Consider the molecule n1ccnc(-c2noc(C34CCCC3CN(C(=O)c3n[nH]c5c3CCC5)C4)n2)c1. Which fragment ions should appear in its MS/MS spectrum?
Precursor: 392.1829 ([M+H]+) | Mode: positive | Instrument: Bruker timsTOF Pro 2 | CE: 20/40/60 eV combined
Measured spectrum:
{"msms": {"77.0392": 4, "110.0968": [5, "C7H12N+"], "135.0559": [100, "C7H7N2O+"], "258.1353": [15, "C13H16N5O+"], "392.1844": [61, "C20H22N7O2+"]}}
CCS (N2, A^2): 192.5
